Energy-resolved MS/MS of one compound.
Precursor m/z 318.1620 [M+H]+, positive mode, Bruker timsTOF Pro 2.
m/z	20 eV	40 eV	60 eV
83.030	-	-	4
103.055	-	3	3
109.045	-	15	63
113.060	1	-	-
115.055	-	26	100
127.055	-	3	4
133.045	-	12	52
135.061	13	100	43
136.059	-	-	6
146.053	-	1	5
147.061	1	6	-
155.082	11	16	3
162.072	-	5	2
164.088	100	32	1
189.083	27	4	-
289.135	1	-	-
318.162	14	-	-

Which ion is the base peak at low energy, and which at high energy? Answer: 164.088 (C10H11FN+) and 115.055 (C9H7+), respectively.
fragments: 164.088 C10H11FN+, 155.082 C7H11N2O2+, 135.061 C9H8F+, 133.045 C9H6F+, 115.055 C9H7+, 109.045 C7H6F+
formula: C17H20FN3O2
smiles: Fc1ccccc1C1(NCc2nnc(C3CCCOC3)o2)CC1
name: 1-(2-fluorophenyl)-N-{[5-(oxan-3-yl)-1,3,4-oxadiazol-2-yl]methyl}cyclopropan-1-amine
